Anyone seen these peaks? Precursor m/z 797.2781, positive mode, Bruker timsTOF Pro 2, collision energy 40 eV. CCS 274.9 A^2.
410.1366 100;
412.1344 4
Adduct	[2M+Na]+
Formula	C19H22ClN5O2
Precursor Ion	C38H44Cl2N10NaO4+
Rdbe	11
